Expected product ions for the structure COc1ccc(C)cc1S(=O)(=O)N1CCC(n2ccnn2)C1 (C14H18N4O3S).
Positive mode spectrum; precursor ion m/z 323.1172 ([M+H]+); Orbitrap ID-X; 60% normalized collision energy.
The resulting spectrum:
{65.0383, 60} / {68.0492, 115} "C4H6N+" / {77.0382, 81} "C6H5+" / {81.0444, 125} "C4H5N2+" / {91.0539, 1000} "C7H7+" / {93.0696, 243} "C7H9+" / {95.0488, 271} / {103.0539, 44} "C8H7+" / {105.0444, 102} "C6H5N2+" / {109.0645, 279} "C7H9O+" / {119.0601, 199} / {137.0594, 40}
